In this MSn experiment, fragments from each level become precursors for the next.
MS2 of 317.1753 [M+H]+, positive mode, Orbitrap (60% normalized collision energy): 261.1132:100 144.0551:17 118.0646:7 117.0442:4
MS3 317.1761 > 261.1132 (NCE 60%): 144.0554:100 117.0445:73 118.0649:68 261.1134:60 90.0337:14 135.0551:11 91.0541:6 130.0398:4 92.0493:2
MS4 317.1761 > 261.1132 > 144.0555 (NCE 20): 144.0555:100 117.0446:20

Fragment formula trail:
C20H21N4+ -(C4H8)-> C16H13N4+
Formula: C20H20N4
Smiles: c1cc(C)cc(-c2nc3nc4ccccc4nc3n2CCCC)c1
